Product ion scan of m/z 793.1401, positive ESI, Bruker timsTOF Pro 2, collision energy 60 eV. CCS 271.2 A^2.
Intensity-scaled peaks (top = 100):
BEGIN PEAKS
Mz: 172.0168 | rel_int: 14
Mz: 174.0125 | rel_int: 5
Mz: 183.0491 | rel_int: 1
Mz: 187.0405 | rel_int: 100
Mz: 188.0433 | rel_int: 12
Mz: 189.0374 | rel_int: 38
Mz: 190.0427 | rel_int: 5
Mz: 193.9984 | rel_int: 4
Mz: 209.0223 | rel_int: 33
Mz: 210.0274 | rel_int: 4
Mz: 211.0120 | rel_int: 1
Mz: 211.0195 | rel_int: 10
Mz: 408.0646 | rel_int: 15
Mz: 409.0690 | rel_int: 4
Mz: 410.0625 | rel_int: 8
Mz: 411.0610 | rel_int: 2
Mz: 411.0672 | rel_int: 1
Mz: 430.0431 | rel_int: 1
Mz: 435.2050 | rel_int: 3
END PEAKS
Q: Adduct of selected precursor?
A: [2M+Na]+
Q: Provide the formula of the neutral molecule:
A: C17H20ClNO5S
Q: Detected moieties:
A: methoxy, aniline nitrogen, sulfonamide, benzene ring, aryl chloride
Q: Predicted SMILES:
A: c1c(CC)ccc(OC)c1S(=O)(=O)Nc1cc(OC)c(Cl)cc1OC
